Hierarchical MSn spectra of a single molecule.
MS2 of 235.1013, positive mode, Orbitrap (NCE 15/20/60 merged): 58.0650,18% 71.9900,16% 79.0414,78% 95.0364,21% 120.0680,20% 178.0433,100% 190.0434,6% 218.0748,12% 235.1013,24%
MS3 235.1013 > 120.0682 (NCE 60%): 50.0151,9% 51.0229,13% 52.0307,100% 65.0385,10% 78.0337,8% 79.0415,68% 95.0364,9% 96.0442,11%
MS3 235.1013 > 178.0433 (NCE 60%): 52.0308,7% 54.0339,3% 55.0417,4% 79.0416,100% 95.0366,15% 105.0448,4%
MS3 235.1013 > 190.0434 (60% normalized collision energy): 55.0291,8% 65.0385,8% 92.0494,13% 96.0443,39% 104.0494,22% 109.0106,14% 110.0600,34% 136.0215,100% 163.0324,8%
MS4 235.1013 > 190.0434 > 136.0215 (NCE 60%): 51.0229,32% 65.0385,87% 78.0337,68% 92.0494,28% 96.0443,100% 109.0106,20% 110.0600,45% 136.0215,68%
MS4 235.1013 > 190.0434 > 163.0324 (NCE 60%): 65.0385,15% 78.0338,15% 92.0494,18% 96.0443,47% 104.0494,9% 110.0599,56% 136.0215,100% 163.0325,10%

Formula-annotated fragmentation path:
C11H15N4S+ -(C4H7N2S)-> C7H8N2+
C11H15N4S+ -(C3H7N)-> C8H8N3S+
C11H15N4S+ -(C2H7N)-> C9H8N3S+ -(C2H2N2)-> C7H6NS+
C11H15N4S+ -(C2H7N)-> C9H8N3S+ -(CHN)-> C8H7N2S+
{"adduct": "[M+H]+", "formula": "C11H14N4S", "smiles": "CC(=NNC(=S)N1CCC1)c1ccccn1"}
